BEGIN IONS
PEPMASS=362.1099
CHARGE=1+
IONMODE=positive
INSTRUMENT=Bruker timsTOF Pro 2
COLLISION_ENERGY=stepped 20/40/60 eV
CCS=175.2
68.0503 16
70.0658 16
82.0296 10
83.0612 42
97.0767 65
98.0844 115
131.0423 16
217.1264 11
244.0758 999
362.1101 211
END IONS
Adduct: [M+H]+
Neutral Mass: 361.1020
Formula: C13H17F2N5O3S
Smiles: C1CN(S(=O)(=O)Cc2ccon2)CCN1Cc1nccn1C(F)F
